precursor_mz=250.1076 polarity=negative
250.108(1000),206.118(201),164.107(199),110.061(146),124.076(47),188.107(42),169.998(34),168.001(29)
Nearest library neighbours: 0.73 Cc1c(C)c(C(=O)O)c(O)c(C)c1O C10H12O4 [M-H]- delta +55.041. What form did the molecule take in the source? [M-H]-. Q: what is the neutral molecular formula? C13H17NO4. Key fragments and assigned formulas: 206.118 C12H16NO2-; 188.107 C12H14NO-; 164.107 C10H14NO-; 124.076 C7H10NO-; 110.061 C6H8NO-. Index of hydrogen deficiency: 6. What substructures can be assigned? carboxylic acid, amide, piperidine, furan. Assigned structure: Cc1cc(C)c(C(=O)N2CCCCC2C(=O)O)o1. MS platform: Orbitrap ID-X. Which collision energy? NCE 20%.
